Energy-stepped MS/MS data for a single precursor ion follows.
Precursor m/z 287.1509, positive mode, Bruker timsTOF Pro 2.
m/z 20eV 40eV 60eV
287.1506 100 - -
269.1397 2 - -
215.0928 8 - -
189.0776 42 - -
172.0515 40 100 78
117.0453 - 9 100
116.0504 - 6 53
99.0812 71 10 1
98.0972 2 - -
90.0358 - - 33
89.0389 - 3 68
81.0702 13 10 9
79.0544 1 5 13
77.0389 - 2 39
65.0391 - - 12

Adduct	[M+H]+
Fragments	189.0776 C9H9N4O+; 172.0515 C9H6N3O+; 99.0812 C6H11O+; 81.0702 C6H9+; 79.0544 C6H7+; 77.0389 C6H5+; 65.0391 C5H5+
Formula	C15H18N4O2
Smiles	CC(NC(=O)c1cnn(-c2ccccc2)n1)C1CCCO1
